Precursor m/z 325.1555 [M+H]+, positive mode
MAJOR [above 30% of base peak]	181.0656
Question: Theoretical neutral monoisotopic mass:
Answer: 324.1474
Question: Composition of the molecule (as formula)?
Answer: C19H20N2O3
Question: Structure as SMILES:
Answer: CCCNC(=O)CNC(=O)C1c2ccccc2Oc2ccccc21
Question: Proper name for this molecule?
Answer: N-propyl-2-[(9H-xanthen-9-yl)formamido]acetamide
Question: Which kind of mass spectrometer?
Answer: Bruker timsTOF Pro 2
Question: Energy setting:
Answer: 40 eV
Question: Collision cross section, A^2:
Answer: 179.7
